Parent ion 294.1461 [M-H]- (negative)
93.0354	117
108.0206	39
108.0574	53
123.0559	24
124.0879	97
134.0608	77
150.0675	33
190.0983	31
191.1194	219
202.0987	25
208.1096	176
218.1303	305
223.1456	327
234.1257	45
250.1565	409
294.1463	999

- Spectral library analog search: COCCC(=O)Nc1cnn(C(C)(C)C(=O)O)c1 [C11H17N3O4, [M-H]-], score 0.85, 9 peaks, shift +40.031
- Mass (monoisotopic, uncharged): 295.1532
- Formula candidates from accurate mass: C14H21N3O4 (+0.6 ppm), C9H22ClN7O2 (+3.5 ppm), C15H22FN3S (+5.2 ppm); 19 CHNOPSFCl formulas within 10 ppm
- Formula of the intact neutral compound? C14H21N3O4
- Identify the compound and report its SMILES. COC1(CC(=O)Nc2cnn(C(C)(C)C(=O)O)c2)CCC1
- Library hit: 2-{4-[2-(1-methoxycyclobutyl)acetamido]-1H-pyrazol-1-yl}-2-methylpropanoic acid
- MS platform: Bruker timsTOF Pro 2
- CE: stepped 20/40/60 eV
- CCS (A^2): 171.5
